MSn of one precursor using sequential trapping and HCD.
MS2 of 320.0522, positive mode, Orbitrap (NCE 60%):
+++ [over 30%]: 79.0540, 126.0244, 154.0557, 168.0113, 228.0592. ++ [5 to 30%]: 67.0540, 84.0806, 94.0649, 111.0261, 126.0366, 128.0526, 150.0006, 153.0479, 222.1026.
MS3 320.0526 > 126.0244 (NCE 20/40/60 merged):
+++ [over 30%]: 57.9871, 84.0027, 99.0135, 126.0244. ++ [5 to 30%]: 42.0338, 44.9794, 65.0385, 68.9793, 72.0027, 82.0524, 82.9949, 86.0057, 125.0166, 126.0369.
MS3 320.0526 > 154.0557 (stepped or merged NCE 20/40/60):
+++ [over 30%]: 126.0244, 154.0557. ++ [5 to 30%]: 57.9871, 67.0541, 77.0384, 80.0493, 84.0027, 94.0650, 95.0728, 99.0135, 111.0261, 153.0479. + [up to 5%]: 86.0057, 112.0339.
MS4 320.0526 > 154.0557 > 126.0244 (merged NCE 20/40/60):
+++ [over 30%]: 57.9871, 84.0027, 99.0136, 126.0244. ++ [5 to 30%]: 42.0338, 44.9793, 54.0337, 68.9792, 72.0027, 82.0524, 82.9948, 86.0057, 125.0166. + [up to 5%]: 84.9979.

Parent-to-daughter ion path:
C14H14N3O2S2+ -(C9H8NO2S)-> C5H6N2S+
C14H14N3O2S2+ -(C7H4NO2S)-> C7H10N2S+ -(C2H4)-> C5H6N2S+
{"adduct": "[M+H]+", "formula": "C14H13N3O2S2", "smiles": "O=S1(=O)N=C(Nc2nc3c(s2)CCCC3)c2ccccc21"}
